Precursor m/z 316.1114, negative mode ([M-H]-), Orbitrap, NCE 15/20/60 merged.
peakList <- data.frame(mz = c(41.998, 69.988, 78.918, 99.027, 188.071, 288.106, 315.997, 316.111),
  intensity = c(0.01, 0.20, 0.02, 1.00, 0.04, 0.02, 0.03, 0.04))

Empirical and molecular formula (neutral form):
C16H19N3O2S
Putative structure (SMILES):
CCCc1nnsc1C(=O)NCC1Cc2ccccc2CO1
